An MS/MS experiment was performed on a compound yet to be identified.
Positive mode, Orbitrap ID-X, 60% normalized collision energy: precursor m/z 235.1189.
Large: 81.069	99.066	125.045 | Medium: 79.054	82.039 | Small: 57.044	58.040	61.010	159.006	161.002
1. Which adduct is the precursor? [M+H-H2O]+
2. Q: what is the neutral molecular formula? C11H16N4O3
3. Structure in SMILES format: n1[nH]c(C)nc1NC(=O)C1CCCC(C(=O)O)C1
